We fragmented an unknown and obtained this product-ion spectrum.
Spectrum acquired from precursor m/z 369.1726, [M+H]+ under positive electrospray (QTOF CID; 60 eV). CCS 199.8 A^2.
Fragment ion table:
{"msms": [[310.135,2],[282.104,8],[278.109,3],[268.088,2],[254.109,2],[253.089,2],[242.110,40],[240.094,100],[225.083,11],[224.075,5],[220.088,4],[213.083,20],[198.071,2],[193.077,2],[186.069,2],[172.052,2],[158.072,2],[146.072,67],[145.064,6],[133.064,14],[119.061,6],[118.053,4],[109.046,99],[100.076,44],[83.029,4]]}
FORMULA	C20H21FN4O2
NAME	N'-{2-[(4-fluorophenyl)methyl]-1H-1,3-benzodiazol-5-yl}-N-methylpentanediamide
SMILES	CNC(=O)CCCC(=O)Nc1ccc2[nH]c(Cc3ccc(F)cc3)nc2c1
